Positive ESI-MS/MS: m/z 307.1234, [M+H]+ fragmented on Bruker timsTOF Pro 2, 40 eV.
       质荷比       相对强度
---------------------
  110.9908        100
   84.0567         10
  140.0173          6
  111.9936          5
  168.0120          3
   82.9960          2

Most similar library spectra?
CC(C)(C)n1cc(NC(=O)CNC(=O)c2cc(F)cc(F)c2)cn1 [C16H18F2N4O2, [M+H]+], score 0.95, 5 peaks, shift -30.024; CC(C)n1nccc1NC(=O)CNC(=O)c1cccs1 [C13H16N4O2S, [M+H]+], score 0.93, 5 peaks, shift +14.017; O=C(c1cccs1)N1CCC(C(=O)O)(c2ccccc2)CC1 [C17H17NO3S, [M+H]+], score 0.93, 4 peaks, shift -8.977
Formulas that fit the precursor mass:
C11H19FN4O3S (-0.2 ppm), C9H21F2N2O5P (+1.7 ppm), C14H18N4O2S (+3.5 ppm), C12H20FN2O4P (+5.4 ppm), C16H19ClN2O2 (+8.6 ppm); 44 CHNOPSFCl formulas within 10 ppm
What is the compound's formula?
C14H18N4O2S
Precursor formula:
C14H19N4O2S+
Annotate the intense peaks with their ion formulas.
168.0120 C7H6NO2S+; 140.0173 C6H6NOS+; 110.9908 C5H3OS+; 84.0567 C3H6N3+
What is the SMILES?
CC(C)(C)n1cc(NC(=O)CNC(=O)c2ccsc2)cn1
